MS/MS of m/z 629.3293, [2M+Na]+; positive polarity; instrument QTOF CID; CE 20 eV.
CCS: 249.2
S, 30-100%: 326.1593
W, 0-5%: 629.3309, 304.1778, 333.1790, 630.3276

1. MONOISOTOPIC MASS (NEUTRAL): 303.1695
2. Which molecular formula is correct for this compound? C15H21N5O2
3. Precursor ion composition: C30H42N10NaO4+
